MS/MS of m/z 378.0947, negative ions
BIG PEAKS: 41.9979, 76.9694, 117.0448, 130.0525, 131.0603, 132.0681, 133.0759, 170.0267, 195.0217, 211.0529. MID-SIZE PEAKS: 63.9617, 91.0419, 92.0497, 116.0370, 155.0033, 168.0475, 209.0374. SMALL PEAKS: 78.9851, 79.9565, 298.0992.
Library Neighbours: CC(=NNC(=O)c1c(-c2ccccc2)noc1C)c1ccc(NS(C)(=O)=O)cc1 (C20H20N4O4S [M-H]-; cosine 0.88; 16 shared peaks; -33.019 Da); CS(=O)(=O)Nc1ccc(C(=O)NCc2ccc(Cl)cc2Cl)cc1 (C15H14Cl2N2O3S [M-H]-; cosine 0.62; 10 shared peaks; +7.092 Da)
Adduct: [M-H]-
Formula: C17H21N3O3S2
Fragments: 195.0217 C8H7N2O2S-, 170.0267 C7H8NO2S-, 76.9694 CHO2S-
Groups: amide; aniline nitrogen; sulfonamide; benzene ring; thiophene
Smiles: CCCc1cc(C(=O)NN=C(C)c2ccc(NS(C)(=O)=O)cc2)cs1
Instrument: Orbitrap ID-X
Collision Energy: 60% (normalized)
